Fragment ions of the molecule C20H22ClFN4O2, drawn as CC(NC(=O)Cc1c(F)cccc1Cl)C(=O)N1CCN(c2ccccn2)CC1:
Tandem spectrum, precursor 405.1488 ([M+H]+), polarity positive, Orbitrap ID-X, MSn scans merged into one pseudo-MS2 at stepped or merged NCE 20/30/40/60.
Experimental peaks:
BEGIN PEAKS
(44.049 17%)
(51.023 7%)
(70.065 5%)
(78.034 18%)
(94.065 8%)
(95.060 3%)
(96.044 42%)
(104.049 2%)
(119.060 3%)
(121.076 100%)
(143.006 7%)
(147.092 4%)
(164.118 78%)
(214.043 13%)
(242.038 5%)
(405.148 17%)
END PEAKS
